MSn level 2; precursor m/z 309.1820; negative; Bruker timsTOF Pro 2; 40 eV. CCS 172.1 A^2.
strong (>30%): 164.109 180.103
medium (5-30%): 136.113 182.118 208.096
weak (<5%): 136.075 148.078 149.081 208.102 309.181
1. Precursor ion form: [M-H]-
2. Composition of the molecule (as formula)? C16H26N2O4
3. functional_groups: carboxylic acid, amide, tertiary amine, morpholine, pyrrolidine
4. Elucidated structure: CC1CN(C(=O)CN2C(C(=O)O)CC3CCCCC32)CCO1
